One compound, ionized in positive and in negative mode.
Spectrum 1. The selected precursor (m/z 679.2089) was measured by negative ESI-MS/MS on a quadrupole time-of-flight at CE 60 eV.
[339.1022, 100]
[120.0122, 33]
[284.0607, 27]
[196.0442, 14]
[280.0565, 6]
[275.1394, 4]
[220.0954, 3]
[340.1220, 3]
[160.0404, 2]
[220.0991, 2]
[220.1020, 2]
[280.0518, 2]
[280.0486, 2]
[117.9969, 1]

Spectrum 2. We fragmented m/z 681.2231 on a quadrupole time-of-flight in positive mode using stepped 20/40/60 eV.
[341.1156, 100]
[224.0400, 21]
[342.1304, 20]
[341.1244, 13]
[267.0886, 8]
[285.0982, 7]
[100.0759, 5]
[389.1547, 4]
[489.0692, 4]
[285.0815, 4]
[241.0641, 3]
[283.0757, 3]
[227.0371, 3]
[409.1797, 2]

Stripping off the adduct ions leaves 340.1081 from 679.2089 as [2M-H]-; 340.1079 from 681.2231 as [2M+H]+.
{"formula": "C15H20N2O5S", "fragments": "from the [2M+H]+ precursor, 341.1156 C15H21N2O5S+; 241.0641 C10H13N2O3S+; 100.0759 C5H10NO+", "smiles": "C=CCNS(=O)(=O)c1cccc(C(=O)NCC2OCCCO2)c1"}
